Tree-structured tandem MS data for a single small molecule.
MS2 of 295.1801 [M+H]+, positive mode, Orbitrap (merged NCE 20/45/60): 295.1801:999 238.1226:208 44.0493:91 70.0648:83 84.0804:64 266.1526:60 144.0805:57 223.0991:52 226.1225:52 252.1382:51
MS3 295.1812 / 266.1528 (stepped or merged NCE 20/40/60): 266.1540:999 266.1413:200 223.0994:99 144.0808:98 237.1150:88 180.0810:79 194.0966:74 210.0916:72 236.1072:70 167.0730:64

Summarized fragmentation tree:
C19H23N2O+, minus CH3N gives C18H20NO+
{"formula": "C19H22N2O", "class": "Alkaloids and derivatives > Eburnan-type alkaloids", "np_class": "Alkaloids > Tryptophan alkaloids > Aspidosperma type", "smiles": "CCC12CCCN3CCc4c(n(c5ccccc45)C(=O)C1)C32", "name": "eburnamonine", "main_family": "Apocynaceae"}
